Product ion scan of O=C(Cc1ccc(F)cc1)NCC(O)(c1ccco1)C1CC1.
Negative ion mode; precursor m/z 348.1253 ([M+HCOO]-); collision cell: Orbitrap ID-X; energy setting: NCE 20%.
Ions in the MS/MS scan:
strong (>30%): 44.9976 234.0924 302.1186 [C17H17FNO3-]
